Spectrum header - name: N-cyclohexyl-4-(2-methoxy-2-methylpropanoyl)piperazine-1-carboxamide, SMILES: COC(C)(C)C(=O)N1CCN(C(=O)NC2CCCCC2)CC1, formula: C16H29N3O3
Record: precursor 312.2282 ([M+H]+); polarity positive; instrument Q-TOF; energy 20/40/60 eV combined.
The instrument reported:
strong (>30%): 187.145 155.119 87.093
medium (5-30%): 312.229 127.124 73.066
weak (<5%): 280.203 213.124 151.051 145.004 112.077 85.077
